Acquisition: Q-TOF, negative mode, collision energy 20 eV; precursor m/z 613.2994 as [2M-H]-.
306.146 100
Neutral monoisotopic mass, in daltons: 307.1532
Predicted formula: C15H21N3O4
Assign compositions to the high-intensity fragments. 306.146 C15H20N3O4-
